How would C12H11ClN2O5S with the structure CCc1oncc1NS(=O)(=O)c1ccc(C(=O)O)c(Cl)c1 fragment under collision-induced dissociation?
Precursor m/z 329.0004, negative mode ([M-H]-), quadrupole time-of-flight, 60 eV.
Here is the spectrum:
intense, 30-100%: m/z 126.9959 [C6H4ClO-] 111.0007 [C6H4Cl-] 75.0243 [C6H3-] 91.0194 [C6H3O-]
moderate, 5-30%: m/z 170.9855
faint, 0-5%: m/z 91.0244 119.0500
Ion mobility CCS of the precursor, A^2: 166.6
